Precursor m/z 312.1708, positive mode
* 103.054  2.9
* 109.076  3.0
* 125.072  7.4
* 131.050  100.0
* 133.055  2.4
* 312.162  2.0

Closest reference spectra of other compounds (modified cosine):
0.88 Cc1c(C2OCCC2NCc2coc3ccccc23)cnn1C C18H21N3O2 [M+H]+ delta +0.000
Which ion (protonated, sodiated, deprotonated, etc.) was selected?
[M+H]+
What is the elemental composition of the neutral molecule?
C18H21N3O2
Any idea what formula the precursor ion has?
C18H22N3O2+
Can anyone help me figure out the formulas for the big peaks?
131.050 C9H7O+, 125.072 C6H9N2O+, 109.076 C6H9N2+
How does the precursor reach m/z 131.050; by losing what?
C9H15N3O
Molecular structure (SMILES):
Cc1c(C2OCCC2NCc2cc3ccccc3o2)cnn1C
MS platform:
Bruker timsTOF Pro 2
Which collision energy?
40 eV
CCS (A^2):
164.2
